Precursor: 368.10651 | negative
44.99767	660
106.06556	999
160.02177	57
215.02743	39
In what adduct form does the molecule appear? [M+HCOO]-
Deduce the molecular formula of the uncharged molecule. C18H17N3OS
Q: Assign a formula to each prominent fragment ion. 215.02743 C11H7N2OS-; 160.02177 C9H6NS-; 106.06556 C7H8N-
Detected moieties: urea; benzene ring; pyridine; thiophene
In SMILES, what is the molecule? Cc1cccc(NC(=O)NCc2cncc(-c3ccsc3)c2)c1
Instrument: Orbitrap ID-X
Energy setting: NCE 60%
